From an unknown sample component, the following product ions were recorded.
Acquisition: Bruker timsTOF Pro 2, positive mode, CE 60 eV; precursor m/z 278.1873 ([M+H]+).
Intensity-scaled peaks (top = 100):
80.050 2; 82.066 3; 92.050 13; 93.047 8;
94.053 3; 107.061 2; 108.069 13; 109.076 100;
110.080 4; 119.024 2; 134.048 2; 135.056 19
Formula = C15H23N3O2
Smiles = Cc1cc(NC(=O)NC2CC(C)(C)OC2(C)C)ccn1
Name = 1-(2-methylpyridin-4-yl)-3-(2,2,5,5-tetramethyloxolan-3-yl)urea
